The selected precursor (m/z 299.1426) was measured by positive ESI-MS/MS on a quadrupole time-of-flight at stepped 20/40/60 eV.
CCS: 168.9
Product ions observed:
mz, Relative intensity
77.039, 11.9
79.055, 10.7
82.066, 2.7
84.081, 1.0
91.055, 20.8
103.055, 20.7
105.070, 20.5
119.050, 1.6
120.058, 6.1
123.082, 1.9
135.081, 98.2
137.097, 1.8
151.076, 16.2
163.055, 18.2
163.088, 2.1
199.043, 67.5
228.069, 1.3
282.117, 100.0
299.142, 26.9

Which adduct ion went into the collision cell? [M+H]+
Give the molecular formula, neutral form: C14H22N2O3S
Diagnostic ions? 77.039 = phenyl
Structure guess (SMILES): COc1cc(C)c(S(=O)(=O)N2CCCC(N)C2)c(C)c1
